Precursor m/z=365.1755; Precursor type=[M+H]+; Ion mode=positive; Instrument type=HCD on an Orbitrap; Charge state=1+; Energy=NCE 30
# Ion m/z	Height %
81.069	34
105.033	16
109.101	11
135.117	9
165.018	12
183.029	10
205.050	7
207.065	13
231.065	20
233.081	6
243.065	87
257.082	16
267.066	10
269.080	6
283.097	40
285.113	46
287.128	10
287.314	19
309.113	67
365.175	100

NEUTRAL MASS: 364.1675
PRECURSOR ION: C23H25O4+
FORMULA: C23H24O4
RDBE: 12
SMILES: CC12CCC3C1C(c1c(cc(O)c(C(=O)c4ccccc4)c1O)O2)C3(C)C
NAME: Clusiacyclol A
REPORTED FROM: Clusia multiflora
